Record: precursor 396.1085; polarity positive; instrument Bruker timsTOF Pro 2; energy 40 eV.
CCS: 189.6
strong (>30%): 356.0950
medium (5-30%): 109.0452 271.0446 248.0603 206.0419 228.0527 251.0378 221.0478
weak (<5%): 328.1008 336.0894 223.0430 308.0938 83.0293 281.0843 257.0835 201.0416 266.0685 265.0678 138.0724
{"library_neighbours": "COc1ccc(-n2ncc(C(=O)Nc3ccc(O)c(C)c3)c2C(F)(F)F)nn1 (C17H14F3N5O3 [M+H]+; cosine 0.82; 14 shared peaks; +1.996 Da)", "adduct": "[M+H]+", "neutral_mass": "395.1005", "formula": "C17H13F4N5O2", "rdbe": "12", "groups": "amide, methoxy, benzene ring, pyrazole, trifluoromethyl, aryl fluoride", "name": "N-(3-fluoro-5-methylphenyl)-1-(6-methoxypyridazin-3-yl)-5-(trifluoromethyl)-1H-pyrazole-4-carboxamide", "smiles": "COc1ccc(-n2ncc(C(=O)Nc3cc(C)cc(F)c3)c2C(F)(F)F)nn1"}
